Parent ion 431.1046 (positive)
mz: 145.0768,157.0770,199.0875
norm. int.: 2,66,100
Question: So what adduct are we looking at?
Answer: [M+H]+
Question: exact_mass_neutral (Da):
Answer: 430.0963
Question: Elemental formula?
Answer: C21H20Cl2N4O2
Question: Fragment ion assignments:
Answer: 199.0875 C12H11N2O+
Question: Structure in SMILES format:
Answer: CN(CC(=O)Nc1c(Cl)cccc1Cl)C(=O)CCc1cnn(-c2ccccc2)c1
Question: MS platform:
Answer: Bruker timsTOF Pro 2
Question: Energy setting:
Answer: 40 eV
Question: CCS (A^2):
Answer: 189.0
